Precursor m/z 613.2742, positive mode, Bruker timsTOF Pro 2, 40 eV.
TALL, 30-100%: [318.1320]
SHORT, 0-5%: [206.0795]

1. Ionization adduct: [2M+Na]+
2. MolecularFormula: C15H21NO5
3. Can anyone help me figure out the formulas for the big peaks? 318.1320 C15H21NNaO5+, 206.0795 C9H13NNaO3+
4. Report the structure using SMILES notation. COC(=O)c1cc(CN(C)C(=O)C2(CO)CCC2)oc1C
